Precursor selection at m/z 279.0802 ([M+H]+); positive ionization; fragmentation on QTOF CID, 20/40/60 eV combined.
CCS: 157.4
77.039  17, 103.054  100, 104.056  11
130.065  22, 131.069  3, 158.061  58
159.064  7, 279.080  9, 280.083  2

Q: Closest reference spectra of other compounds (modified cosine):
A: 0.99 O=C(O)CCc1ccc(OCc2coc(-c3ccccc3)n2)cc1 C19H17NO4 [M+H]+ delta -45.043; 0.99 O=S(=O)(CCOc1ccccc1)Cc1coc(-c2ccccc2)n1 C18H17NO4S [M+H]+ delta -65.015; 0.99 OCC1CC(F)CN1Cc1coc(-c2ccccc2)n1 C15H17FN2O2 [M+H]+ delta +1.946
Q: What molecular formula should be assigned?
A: C13H14N2O3S
Q: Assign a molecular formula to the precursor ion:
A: C13H15N2O3S+
Q: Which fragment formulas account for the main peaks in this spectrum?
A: 158.061 C10H8NO+, 130.065 C9H8N+, 77.039 C6H5+
Q: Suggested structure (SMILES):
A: O=S1(=O)CCCN1Cc1coc(-c2ccccc2)n1
